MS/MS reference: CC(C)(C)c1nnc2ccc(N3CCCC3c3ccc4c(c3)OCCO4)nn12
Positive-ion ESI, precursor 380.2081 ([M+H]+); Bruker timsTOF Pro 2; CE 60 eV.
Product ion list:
364.178	13	C20H22N5O2+
324.183	16	C18H22N5O+
204.125	16	C10H14N5+
192.125	8	C9H14N5+
189.093	21	C12H13O2+
186.092	7	C12H12NO+
177.114	100	C9H13N4+
174.070	22	C11H10O2+
161.081	34
149.063	24
148.077	8	C9H10NO+
148.063	10	C6H6N5+
145.065	7	C10H9O+
133.065	7	C9H9O+
131.050	6	C9H7O+
121.051	44	C5H5N4+
117.071	14	C9H9+
115.055	15	C9H7+
103.055	7	C8H7+
Collision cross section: 195.9
